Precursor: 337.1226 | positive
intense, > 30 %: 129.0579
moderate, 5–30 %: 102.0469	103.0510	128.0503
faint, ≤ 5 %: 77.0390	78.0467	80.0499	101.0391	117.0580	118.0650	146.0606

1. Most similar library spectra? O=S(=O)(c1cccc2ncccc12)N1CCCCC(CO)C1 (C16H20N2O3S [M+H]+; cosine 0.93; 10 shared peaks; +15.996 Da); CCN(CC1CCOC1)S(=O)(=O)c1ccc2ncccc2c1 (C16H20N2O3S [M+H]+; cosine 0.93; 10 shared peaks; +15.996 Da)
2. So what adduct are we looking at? [M+H]+
3. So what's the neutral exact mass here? 336.1144
4. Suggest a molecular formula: C16H20N2O4S
5. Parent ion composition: C16H21N2O4S+
6. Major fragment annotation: 129.0579 C9H7N+, 128.0503 C9H6N+
7. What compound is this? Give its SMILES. COCC1CC(OC)CN1S(=O)(=O)c1cccc2ncccc12
8. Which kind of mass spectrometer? Bruker timsTOF Pro 2
9. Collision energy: 60 eV
10. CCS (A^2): 174.3
